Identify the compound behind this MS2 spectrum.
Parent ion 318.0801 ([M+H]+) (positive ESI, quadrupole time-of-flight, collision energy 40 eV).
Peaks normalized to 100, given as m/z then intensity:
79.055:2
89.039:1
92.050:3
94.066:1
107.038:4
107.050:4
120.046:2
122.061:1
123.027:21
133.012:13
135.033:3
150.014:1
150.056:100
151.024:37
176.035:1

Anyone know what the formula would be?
C16H15NO4S
Structure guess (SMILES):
COc1cc(NC(=O)C2CC2c2ccsc2)ccc1C(=O)O
